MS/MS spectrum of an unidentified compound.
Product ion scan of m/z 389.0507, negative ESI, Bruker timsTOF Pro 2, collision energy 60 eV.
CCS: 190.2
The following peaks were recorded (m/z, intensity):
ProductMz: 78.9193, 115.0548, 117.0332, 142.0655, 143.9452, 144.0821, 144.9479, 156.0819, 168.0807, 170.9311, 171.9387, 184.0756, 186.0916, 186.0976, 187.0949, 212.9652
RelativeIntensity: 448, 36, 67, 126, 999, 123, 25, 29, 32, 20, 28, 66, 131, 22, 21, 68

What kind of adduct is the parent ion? [M-H]-. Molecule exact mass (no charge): 390.0579. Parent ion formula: C18H18BrN2O3-. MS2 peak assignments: 186.0916 C12H12NO-, 144.0821 C10H10N-, 143.9452 C4H3BrN-, 142.0655 C10H8N-, 78.9193 Br-. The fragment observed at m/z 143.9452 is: C4H3BrN-. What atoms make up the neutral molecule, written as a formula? C18H19BrN2O3. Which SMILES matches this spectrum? COC(=O)C1(c2ccccc2)CCN(C(=O)c2cc(Br)c[nH]2)CC1.
